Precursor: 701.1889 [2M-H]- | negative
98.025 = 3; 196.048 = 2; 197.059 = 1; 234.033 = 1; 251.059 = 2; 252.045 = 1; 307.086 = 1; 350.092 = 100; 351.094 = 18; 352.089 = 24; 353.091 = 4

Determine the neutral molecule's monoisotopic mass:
351.0986
From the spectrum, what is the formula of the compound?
C16H18ClN3O4
Peak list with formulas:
350.092 C16H17ClN3O4-; 98.025 C4H4NO2-
Report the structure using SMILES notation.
CN1C(=O)CC(C(=O)NCC2COC(=O)N2)C1c1cccc(Cl)c1
MS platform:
Bruker timsTOF Pro 2
Collision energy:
stepped 20/40/60 eV
CCS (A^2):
251.9
